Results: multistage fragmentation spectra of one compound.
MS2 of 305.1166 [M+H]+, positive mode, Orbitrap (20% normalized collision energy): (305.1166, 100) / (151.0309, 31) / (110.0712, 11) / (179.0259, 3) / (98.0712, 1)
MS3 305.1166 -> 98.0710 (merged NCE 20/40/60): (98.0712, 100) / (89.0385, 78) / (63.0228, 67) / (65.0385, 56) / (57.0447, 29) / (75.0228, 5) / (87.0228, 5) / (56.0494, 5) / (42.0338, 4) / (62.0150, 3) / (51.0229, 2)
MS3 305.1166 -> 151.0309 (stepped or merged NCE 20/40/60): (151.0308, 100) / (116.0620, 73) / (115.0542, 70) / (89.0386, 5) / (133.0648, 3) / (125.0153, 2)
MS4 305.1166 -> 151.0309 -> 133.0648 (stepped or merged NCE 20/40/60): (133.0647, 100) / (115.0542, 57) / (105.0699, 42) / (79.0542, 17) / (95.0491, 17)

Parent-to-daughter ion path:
C15H18ClN4O+ -(C11H10ClNO)-> C4H8N3+
C15H18ClN4O+ -(C6H10N4O)-> C9H8Cl+
Which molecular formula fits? C15H17ClN4O
Candidate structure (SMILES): Cc1nnc(CNC(=O)C2(c3ccc(Cl)cc3)CC2)n1C
